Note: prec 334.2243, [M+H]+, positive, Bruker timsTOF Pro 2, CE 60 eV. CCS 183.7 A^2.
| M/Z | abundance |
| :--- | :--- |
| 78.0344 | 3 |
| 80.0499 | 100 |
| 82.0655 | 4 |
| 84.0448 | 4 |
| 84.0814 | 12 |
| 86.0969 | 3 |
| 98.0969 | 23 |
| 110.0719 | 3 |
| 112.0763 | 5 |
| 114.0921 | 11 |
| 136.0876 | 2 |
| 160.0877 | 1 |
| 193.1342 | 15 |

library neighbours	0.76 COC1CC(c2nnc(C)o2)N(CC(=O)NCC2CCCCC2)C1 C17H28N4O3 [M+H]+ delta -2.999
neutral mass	333.2165
candidate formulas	C17H27N5O2 (+1.6 ppm), C14H28FN5O3 (-1.8 ppm), C16H32ClN3O2 (-3.8 ppm), C14H28F5N3 (-9.9 ppm); 13 CHNOPSFCl formulas within 10 ppm
formula	C17H27N5O2
smiles	COC1CC(c2nnc3n2CCC3)N(CC(=O)N2CCCCC2)C1
